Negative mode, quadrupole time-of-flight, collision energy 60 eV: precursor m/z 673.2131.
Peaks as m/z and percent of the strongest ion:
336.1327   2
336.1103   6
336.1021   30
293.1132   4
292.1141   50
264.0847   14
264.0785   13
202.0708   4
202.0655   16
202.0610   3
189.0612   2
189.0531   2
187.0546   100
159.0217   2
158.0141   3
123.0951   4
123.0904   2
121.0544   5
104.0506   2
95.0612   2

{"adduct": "[2M-H]-", "neutral_mass": "337.1096", "precursor_ion": "C30H37N6O8S2-", "formula": "C15H19N3O4S", "rdbe": "8", "groups": "carboxylic acid; aniline nitrogen; sulfonamide; benzene ring; pyrazole", "smiles": "Cc1nn(CC)c(C)c1S(=O)(=O)Nc1cccc(C(=O)O)c1C", "name": "3-(1-ethyl-3,5-dimethyl-1H-pyrazole-4-sulfonamido)-2-methylbenzoic acid"}
